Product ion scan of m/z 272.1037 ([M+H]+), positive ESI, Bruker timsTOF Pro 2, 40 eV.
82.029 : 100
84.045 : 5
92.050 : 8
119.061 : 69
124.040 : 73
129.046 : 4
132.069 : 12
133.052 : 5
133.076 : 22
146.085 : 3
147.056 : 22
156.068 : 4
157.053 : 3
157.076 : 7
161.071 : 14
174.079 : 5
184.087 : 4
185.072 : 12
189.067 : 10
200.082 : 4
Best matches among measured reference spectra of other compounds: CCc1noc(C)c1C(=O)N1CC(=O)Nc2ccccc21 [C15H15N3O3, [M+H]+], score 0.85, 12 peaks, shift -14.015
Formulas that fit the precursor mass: C6H15ClFN7O2 (+1.6 ppm), C14H13N3O3 (+2.7 ppm), C11H20ClF2NS (-3.3 ppm), C14H16ClF2N (+9.2 ppm); 25 CHNOPSFCl formulas within 10 ppm
What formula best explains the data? C14H13N3O3
Which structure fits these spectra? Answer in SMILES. Cc1noc(C)c1C(=O)N1CC(=O)Nc2ccccc21
